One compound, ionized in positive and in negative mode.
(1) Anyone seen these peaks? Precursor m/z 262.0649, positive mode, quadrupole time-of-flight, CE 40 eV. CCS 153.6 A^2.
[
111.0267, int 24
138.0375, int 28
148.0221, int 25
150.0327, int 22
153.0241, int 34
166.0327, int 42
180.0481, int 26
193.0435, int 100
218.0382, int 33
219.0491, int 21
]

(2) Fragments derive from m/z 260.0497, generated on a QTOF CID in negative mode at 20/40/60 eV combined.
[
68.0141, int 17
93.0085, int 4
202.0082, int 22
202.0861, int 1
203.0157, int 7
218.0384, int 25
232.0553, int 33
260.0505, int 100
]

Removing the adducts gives 261.0576 from 262.0649 as [M+H]+; 261.0570 from 260.0497 as [M-H]-.
{"formula": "C12H11N3O2S", "fragments": "from the [M-H]- precursor, 232.0553 C11H10N3OS-; 218.0384 C10H8N3OS-; 202.0082 C9H4N3OS-; 68.0141 C3H2NO-", "smiles": "CCc1c(C)sc2nc(-c3ccon3)[nH]c(=O)c12"}
